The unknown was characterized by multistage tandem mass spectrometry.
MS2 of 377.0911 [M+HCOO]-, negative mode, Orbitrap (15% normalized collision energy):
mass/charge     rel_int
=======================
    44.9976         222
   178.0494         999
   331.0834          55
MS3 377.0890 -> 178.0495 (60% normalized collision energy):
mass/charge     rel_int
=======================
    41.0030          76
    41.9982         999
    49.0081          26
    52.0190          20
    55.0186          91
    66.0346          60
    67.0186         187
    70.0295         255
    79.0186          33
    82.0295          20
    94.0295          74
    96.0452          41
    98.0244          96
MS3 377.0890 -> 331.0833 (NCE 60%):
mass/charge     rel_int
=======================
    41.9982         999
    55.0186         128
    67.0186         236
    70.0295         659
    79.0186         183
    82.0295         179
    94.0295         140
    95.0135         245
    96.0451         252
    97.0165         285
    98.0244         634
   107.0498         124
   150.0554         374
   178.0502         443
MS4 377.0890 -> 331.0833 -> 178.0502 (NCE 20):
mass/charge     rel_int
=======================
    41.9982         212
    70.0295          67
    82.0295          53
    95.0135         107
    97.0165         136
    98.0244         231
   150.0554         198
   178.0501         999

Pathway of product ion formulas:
C18H18ClN2O5- -(CH2O2)-> C17H16ClN2O3- -(C8H8ClN)-> C9H8NO3-
Best-fit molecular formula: C17H17ClN2O3. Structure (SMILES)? Cc1ccc(N2CC(C(=O)NCc3ccco3)CC2=O)cc1Cl.
